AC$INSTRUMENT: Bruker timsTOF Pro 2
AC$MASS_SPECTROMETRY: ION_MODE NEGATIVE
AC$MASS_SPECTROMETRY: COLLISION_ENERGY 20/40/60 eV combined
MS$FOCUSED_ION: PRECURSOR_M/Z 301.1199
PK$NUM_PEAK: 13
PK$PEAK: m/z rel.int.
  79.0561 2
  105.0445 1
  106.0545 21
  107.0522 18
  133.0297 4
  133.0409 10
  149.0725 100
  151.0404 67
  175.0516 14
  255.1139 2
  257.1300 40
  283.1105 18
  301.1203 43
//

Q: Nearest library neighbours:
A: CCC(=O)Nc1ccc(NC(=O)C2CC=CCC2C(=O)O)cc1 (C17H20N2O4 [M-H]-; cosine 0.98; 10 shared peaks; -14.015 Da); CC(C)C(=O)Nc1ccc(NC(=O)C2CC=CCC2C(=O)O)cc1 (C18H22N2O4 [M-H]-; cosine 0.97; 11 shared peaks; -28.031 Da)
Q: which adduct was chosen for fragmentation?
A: [M-H]-
Q: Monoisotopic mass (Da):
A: 302.1267
Q: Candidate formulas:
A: C16H18N2O4 (+1.7 ppm), C15H21F2O2P (+8.1 ppm), C14H17F3N2O2 (+9.8 ppm); 41 CHNOPSFCl formulas within 10 ppm
Q: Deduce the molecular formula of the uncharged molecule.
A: C16H18N2O4
Q: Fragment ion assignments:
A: 257.1300 C15H17N2O2-; 151.0404 C8H7O3-; 149.0725 C8H9N2O-; 107.0522 C7H7O-; 106.0545 C6H6N2-
Q: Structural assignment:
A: CC(=O)Nc1ccc(NC(=O)C2CC=CCC2C(=O)O)cc1
